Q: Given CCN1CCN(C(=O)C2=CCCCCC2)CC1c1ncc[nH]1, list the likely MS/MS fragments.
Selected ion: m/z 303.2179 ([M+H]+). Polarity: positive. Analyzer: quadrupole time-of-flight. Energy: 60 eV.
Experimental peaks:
over 30%: 93.0704 [C7H9+]; 95.0860 [C7H11+] | 5 to 30%: 67.0544 [C5H7+]; 77.0386 [C6H5+]; 91.0548 [C7H7+]; 97.0764 [C5H9N2+]; 112.1001 [C6H12N2+]; 123.0810 [C8H11O+]
Collision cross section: 174.6
